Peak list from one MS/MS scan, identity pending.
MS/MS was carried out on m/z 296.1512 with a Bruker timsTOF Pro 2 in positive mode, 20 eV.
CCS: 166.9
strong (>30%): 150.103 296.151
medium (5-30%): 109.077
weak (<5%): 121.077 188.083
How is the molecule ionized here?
[M+H]+
exact_mass_neutral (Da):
295.1433
Parent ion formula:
C16H18N5O+
Molecular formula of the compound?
C16H17N5O
Putative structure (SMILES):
Cn1cnc2c1CCN(Cc1nnc(-c3ccccc3)o1)C2
